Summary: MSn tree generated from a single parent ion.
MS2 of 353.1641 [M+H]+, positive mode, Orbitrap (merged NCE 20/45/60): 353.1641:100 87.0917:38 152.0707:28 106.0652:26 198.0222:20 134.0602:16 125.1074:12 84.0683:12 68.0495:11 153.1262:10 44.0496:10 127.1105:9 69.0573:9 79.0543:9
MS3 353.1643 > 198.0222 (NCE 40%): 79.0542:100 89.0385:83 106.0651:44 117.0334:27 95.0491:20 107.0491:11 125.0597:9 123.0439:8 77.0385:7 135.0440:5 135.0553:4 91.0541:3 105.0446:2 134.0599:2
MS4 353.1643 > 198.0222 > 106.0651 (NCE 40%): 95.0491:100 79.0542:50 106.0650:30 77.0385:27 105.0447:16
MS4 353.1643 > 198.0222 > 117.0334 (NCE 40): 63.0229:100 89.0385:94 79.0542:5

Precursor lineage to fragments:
C16H25N4O3S+ -(C8H17N3)-> C8H8NO3S+ -(CO3S)-> C7H8N+
C16H25N4O3S+ -(C8H17N3)-> C8H8NO3S+ -(H3NO2S)-> C8H5O+
What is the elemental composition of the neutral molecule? C16H24N4O3S
Annotated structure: Cc1ccc(S(=O)(=O)N2CCC(N3CCNCC3)C2)cc1C(N)=O
